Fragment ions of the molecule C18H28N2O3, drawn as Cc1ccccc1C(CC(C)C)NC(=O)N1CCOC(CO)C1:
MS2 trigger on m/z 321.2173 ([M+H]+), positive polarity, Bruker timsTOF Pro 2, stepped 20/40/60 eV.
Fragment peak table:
| mz | Relative |
| --- | --- |
| 77.039 | 62 |
| 79.055 | 64 |
| 100.076 | 25 |
| 103.055 | 46 |
| 105.071 | 1000 |
| 118.087 | 255 |
| 144.066 | 54 |
| 161.093 | 65 |
| 161.133 | 70 |
| 321.218 | 59 |
